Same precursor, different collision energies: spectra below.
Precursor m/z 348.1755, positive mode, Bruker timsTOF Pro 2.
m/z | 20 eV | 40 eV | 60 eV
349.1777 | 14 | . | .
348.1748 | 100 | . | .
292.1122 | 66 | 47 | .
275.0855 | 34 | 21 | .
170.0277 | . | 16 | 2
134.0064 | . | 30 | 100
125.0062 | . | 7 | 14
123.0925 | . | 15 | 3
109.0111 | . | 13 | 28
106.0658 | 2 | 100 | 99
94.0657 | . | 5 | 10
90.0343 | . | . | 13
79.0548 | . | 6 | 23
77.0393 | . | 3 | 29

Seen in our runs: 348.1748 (C18H26N3O2S+) tops the low-energy scan, 134.0064 (C7H4NS+) tops the high-energy scan.
Question: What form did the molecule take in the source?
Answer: [M+H]+
Question: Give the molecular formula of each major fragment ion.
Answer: 292.1122 C14H18N3O2S+; 275.0855 C14H15N2O2S+; 170.0277 C7H8NO2S+; 134.0064 C7H4NS+; 125.0062 C6H5OS+; 123.0925 C7H11N2+; 109.0111 C6H5S+; 106.0658 C7H8N+
Question: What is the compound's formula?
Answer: C18H25N3O2S
Question: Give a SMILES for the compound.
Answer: Cc1cccnc1CNCc1ccccc1S(=O)(=O)NC(C)(C)C
